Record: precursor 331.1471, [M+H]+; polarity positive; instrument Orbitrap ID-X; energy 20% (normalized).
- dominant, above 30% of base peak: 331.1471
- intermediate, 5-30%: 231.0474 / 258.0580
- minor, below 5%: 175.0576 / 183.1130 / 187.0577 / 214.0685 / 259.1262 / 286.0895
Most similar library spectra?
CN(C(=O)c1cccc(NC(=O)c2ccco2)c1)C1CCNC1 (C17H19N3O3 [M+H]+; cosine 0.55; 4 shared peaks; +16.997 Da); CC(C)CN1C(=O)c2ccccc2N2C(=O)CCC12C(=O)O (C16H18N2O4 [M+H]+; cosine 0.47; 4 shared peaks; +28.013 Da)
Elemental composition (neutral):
C18H22N2O2S
Neutral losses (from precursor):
C2H7N (dimethylamine or ethylamine) to 286.0895
What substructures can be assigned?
ester; tertiary amine; nitrile; benzene ring; thiophene
Structure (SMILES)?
CCOC(=O)C(C#N)(CCN(C)C)c1csc2ccc(C)cc12
Give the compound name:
ethyl 2-cyano-4-(dimethylamino)-2-(5-methyl-1-benzothien-3-yl)butanoate
